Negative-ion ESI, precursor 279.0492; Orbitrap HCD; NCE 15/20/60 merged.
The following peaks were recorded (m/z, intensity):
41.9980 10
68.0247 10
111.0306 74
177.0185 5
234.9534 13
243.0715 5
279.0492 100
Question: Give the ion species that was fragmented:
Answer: [M+Cl]-
Question: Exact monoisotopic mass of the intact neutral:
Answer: 244.0808
Question: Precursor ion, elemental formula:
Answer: C8H12ClN4O5-
Question: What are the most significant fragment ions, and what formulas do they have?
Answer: 41.9980 CNO-
Question: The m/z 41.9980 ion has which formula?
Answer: CNO-
Question: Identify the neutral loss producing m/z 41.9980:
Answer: C7H12ClN3O4
Question: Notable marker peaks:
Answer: 41.9980 = cyanate
Question: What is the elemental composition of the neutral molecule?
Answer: C8H12N4O5
Question: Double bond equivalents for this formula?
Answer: 5
Question: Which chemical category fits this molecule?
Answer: Triazole ribonucleosides and ribonucleotides
Question: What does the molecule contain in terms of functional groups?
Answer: amide, alcohol
Question: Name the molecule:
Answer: ribavirin
Question: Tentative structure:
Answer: NC(=O)c1ncn(C2OC(CO)C(O)C2O)n1
